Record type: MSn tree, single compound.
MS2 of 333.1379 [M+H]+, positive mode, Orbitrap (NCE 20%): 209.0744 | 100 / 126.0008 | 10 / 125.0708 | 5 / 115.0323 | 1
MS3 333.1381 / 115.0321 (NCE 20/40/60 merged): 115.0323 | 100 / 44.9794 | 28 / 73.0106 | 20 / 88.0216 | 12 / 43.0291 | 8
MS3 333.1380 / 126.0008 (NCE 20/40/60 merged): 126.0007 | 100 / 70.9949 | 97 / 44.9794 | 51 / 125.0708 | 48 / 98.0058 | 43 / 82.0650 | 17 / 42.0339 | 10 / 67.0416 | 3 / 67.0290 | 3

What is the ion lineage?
C16H21N4O2S+, minus C12H14N2O2 gives C4H7N2S+
C16H21N4O2S+, minus C11H17N3O gives C5H4NOS+
Formula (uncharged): C16H20N4O2S
Top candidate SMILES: Cc1cc(C)nc(OC2CCCN(C(=O)c3scnc3C)C2)n1
